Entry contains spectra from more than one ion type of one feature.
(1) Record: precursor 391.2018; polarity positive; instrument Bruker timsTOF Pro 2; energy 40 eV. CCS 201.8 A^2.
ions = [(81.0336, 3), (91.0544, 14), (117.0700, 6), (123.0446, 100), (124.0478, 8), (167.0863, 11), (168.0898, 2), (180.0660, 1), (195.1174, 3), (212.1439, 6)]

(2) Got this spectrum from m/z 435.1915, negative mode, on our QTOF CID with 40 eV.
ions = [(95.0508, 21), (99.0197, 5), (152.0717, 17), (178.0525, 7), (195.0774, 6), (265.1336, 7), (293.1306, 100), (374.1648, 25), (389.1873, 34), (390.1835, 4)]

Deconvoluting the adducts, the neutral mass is 390.1945 from 391.2018 as [M+H]+, 390.1933 from 435.1915 as [M+HCOO]-.
Identify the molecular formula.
C24H26N2O3
Major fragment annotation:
from the [M+HCOO]- precursor, 389.1873 C24H25N2O3-, 374.1648 C23H22N2O3-, 293.1306 C18H17N2O2-, 152.0717 C8H10NO2-, 95.0508 C6H7O-
Resolved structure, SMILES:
c1cccc(C(CCNC(=O)CNC(=O)c2cc(C)oc2C)c2ccccc2)c1
Structure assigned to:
2-[(2,5-dimethylfuran-3-yl)formamido]-N-(3,3-diphenylpropyl)acetamide
